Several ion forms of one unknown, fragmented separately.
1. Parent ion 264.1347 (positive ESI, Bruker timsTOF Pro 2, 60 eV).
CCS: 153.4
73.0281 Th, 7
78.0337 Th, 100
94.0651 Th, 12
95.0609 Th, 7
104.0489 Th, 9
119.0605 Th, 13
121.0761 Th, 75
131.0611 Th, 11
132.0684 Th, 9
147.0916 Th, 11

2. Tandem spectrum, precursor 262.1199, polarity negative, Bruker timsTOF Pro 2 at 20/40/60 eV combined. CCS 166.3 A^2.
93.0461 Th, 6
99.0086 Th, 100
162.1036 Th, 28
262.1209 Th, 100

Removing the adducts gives 263.1274 from 264.1347 as [M+H]+, 263.1272 from 262.1199 as [M-H]-.
Which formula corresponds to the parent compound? C13H17N3O3. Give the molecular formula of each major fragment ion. from the [M+H]+ precursor, 147.0916 C9H11N2+; 121.0761 C7H9N2+; 119.0605 C7H7N2+; 94.0651 C6H8N+; 78.0337 C5H4N+. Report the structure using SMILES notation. O=C(O)CCC(=O)N1CCN(c2ccccn2)CC1.
